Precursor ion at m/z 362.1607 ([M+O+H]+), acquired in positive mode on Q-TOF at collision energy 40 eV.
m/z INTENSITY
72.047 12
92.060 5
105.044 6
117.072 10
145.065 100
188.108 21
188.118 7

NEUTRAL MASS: 345.1590
FORMULA: C20H19N5O
PRECURSOR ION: C20H20N5O2+
FRAGMENTS: 188.108 C12H14NO+, 145.065 C10H9O+, 117.072 C9H9+
GROUPS: amide; benzene ring; pyridine
SMILES: c12nnc(-c3cccnc3)n1CCN(C(=O)c1ccc3c(c1)CCC3)C2
